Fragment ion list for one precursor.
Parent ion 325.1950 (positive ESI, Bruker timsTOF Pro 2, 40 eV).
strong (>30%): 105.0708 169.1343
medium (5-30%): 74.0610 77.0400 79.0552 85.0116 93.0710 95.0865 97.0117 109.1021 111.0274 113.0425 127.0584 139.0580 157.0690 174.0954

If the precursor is [M+H]+, then M = 325.1950 - 1.0073 = 324.1877 Da.
Q: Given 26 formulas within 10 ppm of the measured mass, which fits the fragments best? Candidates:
C14H29FN2O3S -1.8 ppm, 70%
C17H28N2O2S +1.8 ppm, 98%
C10H25FN8OS +6.5 ppm, 87%
C12H26F2N6S -9.4 ppm, 75%
Fragments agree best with C17H28N2O2S, which has 5 rings plus double bonds and a +1.8 ppm error.
Assigned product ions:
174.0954 C8H16NOS+, loss of C9H13NO
169.1343 C9H17N2O+, loss of C8H12OS
157.0690 C8H13OS+, loss of C9H16N2O
139.0580 C8H11S+, loss of C9H18N2O2
127.0584 C7H11S+, loss of C10H18N2O2
109.1021 C8H13+, loss of C9H16N2O2S
105.0708 C8H9+, loss of C9H20N2O2S
97.0117 C5H5S+, loss of C12H24N2O2
93.0710 C7H9+, loss of C10H20N2O2S
Fragment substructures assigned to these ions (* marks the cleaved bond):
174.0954 *NC1CCOC2(CCSC2)C1
169.1343 *NC(=O)NCC1CC2CCC1C2
157.0690 *C1CCOC2(CCSC2)C1
109.1021 *CC1CC2CCC1C2
Our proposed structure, C12CCC(C1)C(CNC(=O)NC1CCOC3(CCSC3)C1)C2, matches the formula C17H28N2O2S.
